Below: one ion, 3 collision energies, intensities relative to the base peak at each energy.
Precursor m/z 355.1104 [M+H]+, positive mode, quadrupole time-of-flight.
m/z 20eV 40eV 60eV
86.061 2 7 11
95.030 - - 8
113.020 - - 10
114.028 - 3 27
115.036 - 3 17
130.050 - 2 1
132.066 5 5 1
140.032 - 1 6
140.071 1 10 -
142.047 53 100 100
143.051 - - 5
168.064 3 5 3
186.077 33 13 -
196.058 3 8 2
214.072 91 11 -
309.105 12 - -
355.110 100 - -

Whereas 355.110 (C16H17F2N2O5+) is the most intense fragment under gentle conditions, 142.047 (C7H6F2N+) prevails under harsh ones.
{"fragments": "309.105 C15H15F2N2O3+, 214.072 C9H12NO5+, 142.047 C7H6F2N+, 115.036 C6H5F2+, 114.028 C6H4F2+, 86.061 C4H8NO+", "formula": "C16H16F2N2O5", "smiles": "O=C(O)C1CN(C(=O)C2CC(=O)N(c3cc(F)cc(F)c3)C2)CCO1"}
